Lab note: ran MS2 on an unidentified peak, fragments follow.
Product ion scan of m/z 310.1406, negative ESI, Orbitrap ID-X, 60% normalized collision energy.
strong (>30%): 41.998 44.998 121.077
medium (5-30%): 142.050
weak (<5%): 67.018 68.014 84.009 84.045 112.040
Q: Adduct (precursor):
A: [M+HCOO]-
Q: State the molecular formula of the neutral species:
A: C13H19N3O3
Q: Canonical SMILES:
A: Cc1ccc(NC(=O)NC2(CO)CCOC2)c(C)n1
